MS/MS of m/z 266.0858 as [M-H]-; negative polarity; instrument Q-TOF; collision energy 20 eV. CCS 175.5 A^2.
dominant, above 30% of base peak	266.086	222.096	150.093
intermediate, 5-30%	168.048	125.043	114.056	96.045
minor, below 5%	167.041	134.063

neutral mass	267.0929
precursor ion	C13H16NO3S-
fragments	222.096 C12H16NOS-, 168.048 C8H10NOS-, 150.093 C9H12NO-, 125.043 C7H9S-, 114.056 C5H8NO2-, 96.045 C5H6NO-
neutral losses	CO2 (carbon dioxide) to 222.096
formula	C13H17NO3S
rdbe	6
groups	carboxylic acid; amide; pyrrolidine; thiophene
smiles	CC(Cc1cccs1)C(=O)N1CCC(C(=O)O)C1
